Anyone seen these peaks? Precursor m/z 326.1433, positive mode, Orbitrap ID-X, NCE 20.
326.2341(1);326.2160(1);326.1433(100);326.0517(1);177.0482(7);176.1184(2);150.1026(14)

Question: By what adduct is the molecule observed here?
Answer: [M+H]+
Question: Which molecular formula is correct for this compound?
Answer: C17H19N5S
Question: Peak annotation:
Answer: 177.0482 C9H9N2S+; 150.1026 C8H12N3+
Question: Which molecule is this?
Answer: 2-[4-(5-ethylpyrimidin-2-yl)piperazin-1-yl]-1,3-benzothiazole
Question: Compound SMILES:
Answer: c1cccc2sc(N3CCN(c4ncc(CC)cn4)CC3)nc12
